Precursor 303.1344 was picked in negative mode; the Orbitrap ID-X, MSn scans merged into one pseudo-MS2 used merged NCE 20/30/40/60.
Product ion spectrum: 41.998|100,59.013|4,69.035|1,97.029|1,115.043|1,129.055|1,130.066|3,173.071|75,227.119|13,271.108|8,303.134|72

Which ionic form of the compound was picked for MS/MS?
[M-H]-
Best-fit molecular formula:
C16H20N2O4
Suggested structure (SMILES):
COCC(C)(CC(=O)O)NC(=O)c1cccc2c1ccn2C
